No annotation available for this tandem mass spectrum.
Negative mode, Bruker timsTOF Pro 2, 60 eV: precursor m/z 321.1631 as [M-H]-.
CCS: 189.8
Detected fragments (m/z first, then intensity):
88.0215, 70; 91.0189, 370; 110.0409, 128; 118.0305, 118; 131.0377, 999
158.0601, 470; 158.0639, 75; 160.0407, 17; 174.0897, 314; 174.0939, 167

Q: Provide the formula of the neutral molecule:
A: C17H23FN2O3
Q: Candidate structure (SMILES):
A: CC(C)CC(=O)Nc1ccc(C(=O)NC2CCCOC2)cc1F
